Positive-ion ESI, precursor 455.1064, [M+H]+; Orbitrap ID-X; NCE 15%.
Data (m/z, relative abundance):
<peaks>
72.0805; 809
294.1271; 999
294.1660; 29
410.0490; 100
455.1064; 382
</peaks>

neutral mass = 454.0997
precursor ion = C20H25Cl2N4O2S+
fragments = 410.0490 C18H18Cl2N3O2S+; 294.1271 C14H20N3O2S+; 72.0805 C4H10N+
neutral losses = C2H7N (dimethylamine or ethylamine) to 410.0490
formula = C20H24Cl2N4O2S
rdbe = 10
groups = amide, tertiary amine, thioether, benzene ring, pyrimidine, aryl chloride
smiles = CN(C)CCn1c2c(c(SCC(=O)Nc3ccc(Cl)c(Cl)c3)nc1=O)CCCC2
